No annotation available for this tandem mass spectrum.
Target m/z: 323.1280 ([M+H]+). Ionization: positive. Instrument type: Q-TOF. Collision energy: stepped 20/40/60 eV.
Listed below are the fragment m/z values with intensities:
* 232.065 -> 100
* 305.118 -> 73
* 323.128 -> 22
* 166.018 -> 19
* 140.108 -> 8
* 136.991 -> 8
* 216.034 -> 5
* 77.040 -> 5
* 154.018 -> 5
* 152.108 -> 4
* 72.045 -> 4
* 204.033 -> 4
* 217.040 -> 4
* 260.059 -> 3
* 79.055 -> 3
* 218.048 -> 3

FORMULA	C15H19ClN4O2
SMILES	CN(C)C(=O)CC1(O)CCCN(c2ncc(C#N)cc2Cl)C1
